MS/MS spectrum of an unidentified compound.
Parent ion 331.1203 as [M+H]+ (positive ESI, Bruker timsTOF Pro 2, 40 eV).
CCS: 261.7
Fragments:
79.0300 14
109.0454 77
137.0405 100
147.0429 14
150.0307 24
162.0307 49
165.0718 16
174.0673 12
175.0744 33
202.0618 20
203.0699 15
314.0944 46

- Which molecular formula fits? C16H15FN4O3
- What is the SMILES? NC(=O)c1nccnc1C(=O)N1CCC(Oc2cccc(F)c2)C1
